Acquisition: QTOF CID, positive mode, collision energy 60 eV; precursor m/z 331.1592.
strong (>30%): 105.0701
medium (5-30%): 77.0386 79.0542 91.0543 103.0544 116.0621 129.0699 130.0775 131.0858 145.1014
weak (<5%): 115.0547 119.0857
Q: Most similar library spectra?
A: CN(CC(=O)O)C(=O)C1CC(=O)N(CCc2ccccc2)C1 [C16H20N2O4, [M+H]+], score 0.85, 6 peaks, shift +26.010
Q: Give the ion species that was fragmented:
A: [M+H]+
Q: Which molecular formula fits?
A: C17H22N4OS
Q: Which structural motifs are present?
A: urea; benzene ring; piperidine
Q: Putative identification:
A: 4-[2-(4-methylphenyl)ethyl]-N-(1,3,4-thiadiazol-2-yl)piperidine-1-carboxamide
Q: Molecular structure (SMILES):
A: Cc1ccc(CCC2CCN(C(=O)Nc3nncs3)CC2)cc1
